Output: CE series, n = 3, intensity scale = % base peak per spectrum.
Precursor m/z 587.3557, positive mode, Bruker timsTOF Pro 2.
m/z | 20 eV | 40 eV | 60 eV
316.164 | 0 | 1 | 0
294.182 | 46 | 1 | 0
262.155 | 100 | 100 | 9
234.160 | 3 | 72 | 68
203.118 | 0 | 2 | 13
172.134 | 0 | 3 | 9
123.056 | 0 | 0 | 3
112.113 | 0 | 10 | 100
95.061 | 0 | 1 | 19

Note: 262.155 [C14H20N3O2+] is the top peak at low CE, replaced by 112.113 [C7H14N+] once the energy is high.
adduct: [2M+H]+
fragments: 294.182 C15H24N3O3+; 262.155 C14H20N3O2+; 234.160 C13H20N3O+; 203.118 C12H15N2O+; 112.113 C7H14N+; 95.061 C5H7N2+
formula: C15H23N3O3
smiles: COC(=O)C1(N(C)C(=O)Cc2cc(C)[nH]n2)CCCCC1
